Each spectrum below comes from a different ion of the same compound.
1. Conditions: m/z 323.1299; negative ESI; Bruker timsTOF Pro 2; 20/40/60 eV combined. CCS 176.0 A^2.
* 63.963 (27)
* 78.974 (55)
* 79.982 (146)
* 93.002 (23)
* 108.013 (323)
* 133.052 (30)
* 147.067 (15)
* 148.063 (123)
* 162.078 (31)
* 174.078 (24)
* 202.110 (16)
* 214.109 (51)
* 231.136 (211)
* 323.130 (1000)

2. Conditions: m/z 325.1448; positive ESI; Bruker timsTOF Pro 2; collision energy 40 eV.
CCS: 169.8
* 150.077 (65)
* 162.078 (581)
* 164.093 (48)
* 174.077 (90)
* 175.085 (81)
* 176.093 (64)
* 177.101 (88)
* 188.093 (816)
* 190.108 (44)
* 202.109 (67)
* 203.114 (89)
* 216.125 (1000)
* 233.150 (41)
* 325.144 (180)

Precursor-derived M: 324.1372 from 323.1299 as [M-H]-, 324.1375 from 325.1448 as [M+H]+.
FORMULA	C13H20N6O2S
FRAGMENTS	from the [M-H]- precursor, 231.136 C11H15N6-, 148.063 C6H6N5-, 108.013 C2H6NO2S-, 79.982 H2NO2S-, 78.974 HNO2S-
SMILES	CCS(=O)(=O)NC1CCCN(c2ncnc3c2cnn3C)C1
